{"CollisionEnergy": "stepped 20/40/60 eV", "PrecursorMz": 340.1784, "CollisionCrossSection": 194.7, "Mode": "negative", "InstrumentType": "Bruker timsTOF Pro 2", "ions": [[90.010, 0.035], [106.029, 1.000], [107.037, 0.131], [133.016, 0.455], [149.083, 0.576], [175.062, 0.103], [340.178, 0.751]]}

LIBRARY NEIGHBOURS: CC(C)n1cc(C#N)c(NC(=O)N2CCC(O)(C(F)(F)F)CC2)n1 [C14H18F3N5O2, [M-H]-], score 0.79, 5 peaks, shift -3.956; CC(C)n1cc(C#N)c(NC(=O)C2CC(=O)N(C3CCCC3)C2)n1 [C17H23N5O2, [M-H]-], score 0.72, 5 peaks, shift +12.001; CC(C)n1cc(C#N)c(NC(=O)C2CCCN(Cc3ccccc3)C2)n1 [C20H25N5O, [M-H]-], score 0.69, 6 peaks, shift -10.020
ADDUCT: [M-H]-
NEUTRAL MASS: 341.1852
CANDIDATE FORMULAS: C18H23N5O2 (+1.5 ppm), C10H27N7O4S (+3.4 ppm), C13H29FN3O4P (-6.7 ppm), C11H28FN7S2 (+7.4 ppm), C15H33ClNO3P (-8.7 ppm); 33 CHNOPSFCl formulas within 10 ppm
FORMULA: C18H23N5O2
SMILES: Cc1ccc(CN(CCO)C(=O)Nc2nn(C(C)C)cc2C#N)cc1
